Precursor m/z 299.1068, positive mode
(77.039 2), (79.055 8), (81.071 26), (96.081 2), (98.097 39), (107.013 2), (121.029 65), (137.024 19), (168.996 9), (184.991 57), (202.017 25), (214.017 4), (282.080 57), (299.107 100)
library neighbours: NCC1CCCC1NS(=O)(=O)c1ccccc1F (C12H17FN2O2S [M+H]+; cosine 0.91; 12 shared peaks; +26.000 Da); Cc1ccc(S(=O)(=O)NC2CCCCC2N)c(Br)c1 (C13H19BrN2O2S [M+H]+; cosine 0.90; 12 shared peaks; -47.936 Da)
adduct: [M+H]+
neutral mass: 298.0987
candidate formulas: C12H16FN4O2P (+0.1 ppm), C13H15F5O2 (+1.0 ppm), C13H18N2O4S (+2.7 ppm), C9H17F2N4O3P (-3.7 ppm), C10H22N2O4S2 (-8.6 ppm); 42 CHNOPSFCl formulas within 10 ppm
formula: C13H18N2O4S
smiles: NC1CCCCC1NS(=O)(=O)c1ccc2c(c1)OCO2
instrument: Bruker timsTOF Pro 2
collision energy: 20/40/60 eV combined
ccs: 168.7
